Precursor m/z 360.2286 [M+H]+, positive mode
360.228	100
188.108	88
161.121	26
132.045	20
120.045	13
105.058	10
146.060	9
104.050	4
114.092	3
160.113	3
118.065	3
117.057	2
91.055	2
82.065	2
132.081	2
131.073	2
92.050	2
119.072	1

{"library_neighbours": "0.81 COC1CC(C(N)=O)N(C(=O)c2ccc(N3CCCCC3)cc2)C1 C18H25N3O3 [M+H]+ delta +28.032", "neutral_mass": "359.2209", "formula": "C20H29N3O3", "precursor_ion": "C20H30N3O3+", "fragments": "188.108 C12H14NO+; 161.121 C11H15N+; 132.045 C8H6NO+", "name": "2-(methoxymethyl)-N-methyl-1-[4-(piperidin-1-yl)benzoyl]pyrrolidine-2-carboxamide", "smiles": "CNC(=O)C1(COC)CCCN1C(=O)c1ccc(N2CCCCC2)cc1", "instrument": "Bruker timsTOF Pro 2", "collision_energy": "stepped 20/40/60 eV", "ccs": "200.1"}
